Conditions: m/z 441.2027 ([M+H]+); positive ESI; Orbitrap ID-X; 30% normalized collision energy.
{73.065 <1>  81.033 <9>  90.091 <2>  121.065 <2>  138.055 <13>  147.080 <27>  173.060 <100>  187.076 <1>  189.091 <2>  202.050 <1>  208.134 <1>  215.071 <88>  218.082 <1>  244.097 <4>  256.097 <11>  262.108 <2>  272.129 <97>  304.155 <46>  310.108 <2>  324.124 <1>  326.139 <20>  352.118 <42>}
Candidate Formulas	C17H33F4O6P (+0.8 ppm), C12H26ClF5N10 (+0.8 ppm), C24H28N2O6 (+1.6 ppm), C21H35ClF2O3S (-2.1 ppm), C15H33N6O5PS (-3.8 ppm); 85 CHNOPSFCl formulas within 5 ppm
Formula	C24H28N2O6
Fragments	352.118 C20H18NO5+; 326.139 C19H20NO4+; 304.155 C17H22NO4+; 272.129 C16H18NO3+; 215.071 C13H11O3+; 173.060 C11H9O2+; 147.080 C10H11O+; 138.055 C7H8NO2+
Smiles	COCCCNC(=O)C1CCC(=O)N(c2ccc3c(c2)OCO3)C1c1ccc(OC)cc1
Name	1-(2H-1,3-BENZODIOXOL-5-YL)-2-(4-METHOXYPHENYL)-N-(3-METHOXYPROPYL)-6-OXOPIPERIDINE-3-CARBOXAMIDE
